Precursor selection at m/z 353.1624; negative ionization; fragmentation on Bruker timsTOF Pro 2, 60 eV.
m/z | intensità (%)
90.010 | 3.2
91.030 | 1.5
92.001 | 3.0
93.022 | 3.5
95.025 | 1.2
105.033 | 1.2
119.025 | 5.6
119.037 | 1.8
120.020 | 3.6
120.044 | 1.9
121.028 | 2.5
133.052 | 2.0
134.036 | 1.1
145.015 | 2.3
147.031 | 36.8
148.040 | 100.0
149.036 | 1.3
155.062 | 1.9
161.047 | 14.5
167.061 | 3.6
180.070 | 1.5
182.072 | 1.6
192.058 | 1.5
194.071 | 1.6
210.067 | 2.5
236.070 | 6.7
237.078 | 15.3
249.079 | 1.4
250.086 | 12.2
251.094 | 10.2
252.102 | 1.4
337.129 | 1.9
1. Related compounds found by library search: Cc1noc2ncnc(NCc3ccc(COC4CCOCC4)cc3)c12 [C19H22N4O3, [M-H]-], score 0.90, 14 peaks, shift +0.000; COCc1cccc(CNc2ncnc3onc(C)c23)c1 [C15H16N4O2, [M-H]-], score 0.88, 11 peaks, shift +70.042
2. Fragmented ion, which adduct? [M-H]-
3. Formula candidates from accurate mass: C19H22N4O3 (+1.4 ppm), C16H28F2O4S (+5.8 ppm), C15H28ClFN2O4 (-7.0 ppm), C16H26N4O3S (-8.1 ppm); 54 CHNOPSFCl formulas within 10 ppm
4. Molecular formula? C19H22N4O3
5. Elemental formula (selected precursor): C19H21N4O3-
6. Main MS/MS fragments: 237.078 C13H9N4O-; 161.047 C7H5N4O-; 147.031 C6H3N4O-
7. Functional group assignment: benzene ring, pyrimidine
8. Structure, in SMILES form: Cc1noc2ncnc(NCc3cccc(COC4CCOCC4)c3)c12
